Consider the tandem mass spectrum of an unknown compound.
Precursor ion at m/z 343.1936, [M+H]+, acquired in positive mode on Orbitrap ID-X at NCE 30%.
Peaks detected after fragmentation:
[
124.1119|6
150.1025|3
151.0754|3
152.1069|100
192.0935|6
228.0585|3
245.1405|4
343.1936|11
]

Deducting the [M+H]+ adduct from the precursor gives 343.1936 - 1.0073 = 342.1863 Da.
formula_candidates=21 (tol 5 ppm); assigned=C19H23FN4O; error=+2.1 ppm; rdbe=10
Reading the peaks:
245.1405 C13H17N4O+, loss of C6H7F
192.0935 C10H11FN3+, loss of C9H13NO
152.1069 C9H14NO+, loss of C10H10FN3
124.1119 C8H14N+, loss of C11H10FN3O
The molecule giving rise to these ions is Cc1cc(NC(=O)C2CCN(C3CC3)CC2)n(-c2ccccc2F)n1 (C19H23FN4O).
